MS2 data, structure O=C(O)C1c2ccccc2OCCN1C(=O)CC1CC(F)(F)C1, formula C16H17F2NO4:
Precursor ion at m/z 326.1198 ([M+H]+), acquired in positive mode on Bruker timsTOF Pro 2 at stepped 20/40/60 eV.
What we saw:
- DOMINANT (>30%): 148.0764 / 194.0821
- INTERMEDIATE (5-30%): 85.0452 / 176.0890 / 280.1157
- MINOR (<5%): 77.0201 / 91.0545 / 105.0514 / 121.0657 / 131.0498 / 133.0483 / 156.0825
CCS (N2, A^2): 169.6
